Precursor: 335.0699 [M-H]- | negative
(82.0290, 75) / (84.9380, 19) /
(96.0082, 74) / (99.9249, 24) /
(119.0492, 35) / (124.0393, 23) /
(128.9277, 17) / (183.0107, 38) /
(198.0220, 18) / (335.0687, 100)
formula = C15H16N2O5S
smiles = CC(=O)c1cccc(S(=O)(=O)N2CC(N3C(=O)CCC3=O)C2)c1
instrument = Orbitrap ID-X
collision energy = NCE 20/30/60 merged
